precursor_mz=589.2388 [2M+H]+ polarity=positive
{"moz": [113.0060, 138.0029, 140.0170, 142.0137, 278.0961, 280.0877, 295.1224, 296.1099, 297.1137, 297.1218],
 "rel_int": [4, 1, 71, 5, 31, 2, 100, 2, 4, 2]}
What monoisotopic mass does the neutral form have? 294.1150. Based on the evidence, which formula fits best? C13H18N4O2S. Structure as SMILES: c1(C(N)=O)csc(CNc2nnc(CC(C)(C)C)o2)c1. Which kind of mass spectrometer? Bruker timsTOF Pro 2. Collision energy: 20/40/60 eV combined. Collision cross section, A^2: 237.0.
